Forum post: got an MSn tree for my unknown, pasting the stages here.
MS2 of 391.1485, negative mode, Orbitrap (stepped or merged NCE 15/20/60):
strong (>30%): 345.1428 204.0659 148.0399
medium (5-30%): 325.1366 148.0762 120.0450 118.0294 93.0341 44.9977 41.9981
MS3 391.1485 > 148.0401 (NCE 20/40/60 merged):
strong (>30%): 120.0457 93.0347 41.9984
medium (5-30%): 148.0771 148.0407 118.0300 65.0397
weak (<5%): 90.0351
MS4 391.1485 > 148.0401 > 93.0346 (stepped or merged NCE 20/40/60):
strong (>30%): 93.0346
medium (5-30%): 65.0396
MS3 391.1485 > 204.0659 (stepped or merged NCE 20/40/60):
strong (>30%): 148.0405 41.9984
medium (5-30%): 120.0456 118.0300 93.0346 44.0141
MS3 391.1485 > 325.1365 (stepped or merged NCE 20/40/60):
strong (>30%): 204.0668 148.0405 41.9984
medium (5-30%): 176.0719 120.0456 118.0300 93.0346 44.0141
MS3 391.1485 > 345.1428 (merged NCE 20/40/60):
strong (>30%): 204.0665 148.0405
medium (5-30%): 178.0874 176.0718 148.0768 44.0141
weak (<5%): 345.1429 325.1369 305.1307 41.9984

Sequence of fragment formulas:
C17H22F3N2O5- -(C9H16F3NO3)-> C8H6NO2- -(C2HNO)-> C6H5O-
C17H22F3N2O5- -(C6H12F3NO2)-> C11H10NO3-
C17H22F3N2O5- -(CH3FO2)-> C16H19F2N2O3-
C17H22F3N2O5- -(CH2O2)-> C16H20F3N2O3-
Q: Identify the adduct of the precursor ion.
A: [M+HCOO]-
Q: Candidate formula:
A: C16H21F3N2O3
Q: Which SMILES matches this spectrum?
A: CC(C)C(NC(=O)NC1c2ccccc2OCC1CO)C(F)(F)F
